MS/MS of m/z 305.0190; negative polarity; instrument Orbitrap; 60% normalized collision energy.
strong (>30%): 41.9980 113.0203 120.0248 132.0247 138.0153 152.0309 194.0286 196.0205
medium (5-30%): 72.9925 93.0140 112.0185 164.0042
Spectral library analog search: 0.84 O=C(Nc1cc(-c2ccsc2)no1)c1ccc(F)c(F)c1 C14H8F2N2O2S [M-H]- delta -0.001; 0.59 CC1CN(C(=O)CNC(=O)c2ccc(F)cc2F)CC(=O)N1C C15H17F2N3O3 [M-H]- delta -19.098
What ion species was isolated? [M-H]-
Candidate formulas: C11H15ClN2O2S2 (-0.2 ppm), C14H5F3N2O3 (+3.4 ppm), C14H8F2N2O2S (-3.9 ppm), C11H10Cl2F2N4 (+4.0 ppm); 43 CHNOPSFCl formulas within 5 ppm
Chemical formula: C14H8F2N2O2S
Write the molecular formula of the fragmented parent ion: C14H7F2N2O2S-
Key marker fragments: 41.9980 = cyanate
Inferred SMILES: c1(-c2cc(NC(=O)c3cc(F)cc(F)c3)on2)cccs1
Molecule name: 3,5-DIFLUORO-N-[3-(THIOPHEN-2-YL)-1,2-OXAZOL-5-YL]BENZAMIDE
